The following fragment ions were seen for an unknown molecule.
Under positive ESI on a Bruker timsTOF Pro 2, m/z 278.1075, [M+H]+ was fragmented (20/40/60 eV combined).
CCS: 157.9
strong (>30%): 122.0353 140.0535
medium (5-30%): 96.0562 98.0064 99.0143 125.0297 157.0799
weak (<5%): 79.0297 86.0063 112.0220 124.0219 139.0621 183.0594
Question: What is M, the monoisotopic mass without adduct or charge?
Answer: 277.0997
Question: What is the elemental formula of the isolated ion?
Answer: C12H16N5OS+
Question: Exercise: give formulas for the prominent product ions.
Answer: 157.0799 C7H13N2S+; 140.0535 C7H10NS+; 125.0297 C6H7NS+; 122.0353 C5H4N3O+; 96.0562 C4H6N3+; 79.0297 C4H3N2+
Question: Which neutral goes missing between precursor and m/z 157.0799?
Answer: C5H3N3O
Question: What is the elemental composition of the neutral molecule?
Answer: C12H15N5OS
Question: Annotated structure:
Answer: CCC(C)(NC(=O)Nc1cccnn1)c1nccs1
